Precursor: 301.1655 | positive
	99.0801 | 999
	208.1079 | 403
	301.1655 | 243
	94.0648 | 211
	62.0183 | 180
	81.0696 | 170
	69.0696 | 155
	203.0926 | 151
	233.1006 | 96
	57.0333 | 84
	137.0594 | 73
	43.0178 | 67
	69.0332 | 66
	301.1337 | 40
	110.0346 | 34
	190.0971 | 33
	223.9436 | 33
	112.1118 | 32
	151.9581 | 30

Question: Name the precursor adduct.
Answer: [M+H]+
Question: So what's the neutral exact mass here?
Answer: 300.1586
Question: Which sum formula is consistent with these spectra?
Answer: C16H20N4O2
Question: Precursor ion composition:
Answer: C16H21N4O2+
Question: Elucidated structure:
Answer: O=C(Nc1ccccc1)Nc1cnn(CC2CCOCC2)c1
Question: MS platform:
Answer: Orbitrap ID-X
Question: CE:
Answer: 30% (normalized)
